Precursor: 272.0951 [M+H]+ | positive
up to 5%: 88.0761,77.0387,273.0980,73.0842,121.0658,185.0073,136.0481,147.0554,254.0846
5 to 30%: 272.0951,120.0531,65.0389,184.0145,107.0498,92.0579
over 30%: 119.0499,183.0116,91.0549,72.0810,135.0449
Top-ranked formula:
C12H17NO4S
Annotated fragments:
183.0116 C8H7O3S+, 119.0499 C8H7O+, 91.0549 C7H7+, 72.0810 C4H10N+, 65.0389 C5H5+
Proposed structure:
CCN(CCO)S(=O)(=O)c1ccc2c(c1)CCO2
Which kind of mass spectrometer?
Bruker timsTOF Pro 2
Collision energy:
stepped 20/40/60 eV
Collision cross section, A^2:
155.4
